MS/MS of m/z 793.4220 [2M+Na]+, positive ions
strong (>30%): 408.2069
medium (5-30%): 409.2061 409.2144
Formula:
C22H28FN3O2
MS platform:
Bruker timsTOF Pro 2
Which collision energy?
40 eV
Collision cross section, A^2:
259.1
